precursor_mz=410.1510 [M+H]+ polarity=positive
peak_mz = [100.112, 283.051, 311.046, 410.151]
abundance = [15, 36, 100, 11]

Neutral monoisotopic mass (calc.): 409.1436. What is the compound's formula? C20H22F3N3OS. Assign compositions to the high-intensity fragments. 311.046 C14H10F3N2OS+; 283.051 C13H10F3N2S+; 100.112 C6H14N+. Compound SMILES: CC1CCCN(C(=O)C(C)Sc2nc(-c3ccccc3)cc(C(F)(F)F)n2)C1. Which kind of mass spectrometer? Orbitrap ID-X. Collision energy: NCE 20%.
